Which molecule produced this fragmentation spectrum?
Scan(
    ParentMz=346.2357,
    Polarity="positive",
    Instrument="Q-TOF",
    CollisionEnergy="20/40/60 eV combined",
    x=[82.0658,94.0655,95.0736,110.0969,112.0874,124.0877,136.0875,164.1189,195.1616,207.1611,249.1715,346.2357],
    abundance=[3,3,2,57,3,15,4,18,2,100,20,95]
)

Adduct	[M+H]+
Formula	C17H27N7O
Smiles	Cc1cc(NC(=O)CN2CCCC(Cn3nc(C)nc3C)C2)n(C)n1
Name	2-{3-[(3,5-dimethyl-1H-1,2,4-triazol-1-yl)methyl]piperidin-1-yl}-N-(1,3-dimethyl-1H-pyrazol-5-yl)acetamide
